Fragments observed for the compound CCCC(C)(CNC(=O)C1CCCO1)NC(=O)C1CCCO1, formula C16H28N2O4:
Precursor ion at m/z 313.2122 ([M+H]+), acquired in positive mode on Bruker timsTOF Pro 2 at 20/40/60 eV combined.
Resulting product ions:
BEGIN PEAKS
mass=71.050, height=9.2
mass=83.086, height=3.4
mass=100.113, height=33.1
mass=116.071, height=10.4
mass=197.166, height=12.9
mass=198.150, height=100.0
mass=215.176, height=4.2
mass=295.202, height=6.0
mass=313.213, height=30.8
END PEAKS
